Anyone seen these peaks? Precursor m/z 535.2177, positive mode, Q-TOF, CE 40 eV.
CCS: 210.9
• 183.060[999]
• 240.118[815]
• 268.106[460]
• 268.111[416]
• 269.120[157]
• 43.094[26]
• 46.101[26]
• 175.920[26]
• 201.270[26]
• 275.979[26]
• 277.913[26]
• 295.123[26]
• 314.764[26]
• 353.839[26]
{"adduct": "[2M+H]+", "neutral_mass": "267.1041", "formula": "C12H17N3O2S", "smiles": "CCC1C(=O)N(C)CCN1C(=O)c1cc(C)sn1", "name": "3-ethyl-1-methyl-4-(5-methyl-1,2-thiazole-3-carbonyl)piperazin-2-one"}
